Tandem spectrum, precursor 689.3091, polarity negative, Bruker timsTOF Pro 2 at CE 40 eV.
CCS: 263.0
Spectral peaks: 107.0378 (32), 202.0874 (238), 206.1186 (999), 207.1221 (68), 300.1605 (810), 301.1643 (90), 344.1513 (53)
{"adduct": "[2M-H]-", "formula": "C19H23NO5", "smiles": "O=C(O)C1(C(=O)Nc2ccc(OC3CCCCC3O)cc2)CC=CC1"}
